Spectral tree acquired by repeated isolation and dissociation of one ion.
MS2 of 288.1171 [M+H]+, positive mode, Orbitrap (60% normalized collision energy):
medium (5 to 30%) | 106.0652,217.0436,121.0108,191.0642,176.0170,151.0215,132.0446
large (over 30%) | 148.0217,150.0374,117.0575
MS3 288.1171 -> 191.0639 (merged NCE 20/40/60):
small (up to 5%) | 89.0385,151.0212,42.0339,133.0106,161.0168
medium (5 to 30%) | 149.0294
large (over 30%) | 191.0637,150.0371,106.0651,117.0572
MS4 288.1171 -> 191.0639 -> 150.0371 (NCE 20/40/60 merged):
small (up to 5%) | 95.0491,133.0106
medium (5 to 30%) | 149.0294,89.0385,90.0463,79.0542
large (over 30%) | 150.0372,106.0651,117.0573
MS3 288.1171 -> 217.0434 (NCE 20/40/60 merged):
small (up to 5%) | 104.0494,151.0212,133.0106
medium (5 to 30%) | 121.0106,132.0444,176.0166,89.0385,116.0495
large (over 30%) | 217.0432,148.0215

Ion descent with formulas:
C15H18N3OS+ -(C5H7NO)-> C10H11N2S+ -(C2H3N)-> C8H8NS+
C15H18N3OS+ -(C4H9N)-> C11H9N2OS+
Question: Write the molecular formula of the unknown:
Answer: C15H17N3OS
Question: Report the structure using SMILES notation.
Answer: Cc1nc(-c2ccccc2NC(=O)NC2CCC2)cs1
